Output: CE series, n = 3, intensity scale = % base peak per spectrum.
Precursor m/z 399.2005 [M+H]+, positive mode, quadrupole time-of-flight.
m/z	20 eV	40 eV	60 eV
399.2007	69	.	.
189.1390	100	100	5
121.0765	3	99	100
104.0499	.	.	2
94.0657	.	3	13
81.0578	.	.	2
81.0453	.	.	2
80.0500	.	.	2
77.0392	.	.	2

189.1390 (C12H17N2+) is most intense at low collision energy but is overtaken by 121.0765 (C7H9N2+) at high collision energy.
Which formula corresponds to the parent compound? C19H25F3N4O2. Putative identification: N-(2-cyclopentyl-4,5,6,7-tetrahydro-2H-indazol-7-yl)-5-oxo-1-(2,2,2-trifluoroethyl)pyrrolidine-3-carboxamide. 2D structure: O=C(NC1CCCc2cn(C3CCCC3)nc21)C1CC(=O)N(CC(F)(F)F)C1.
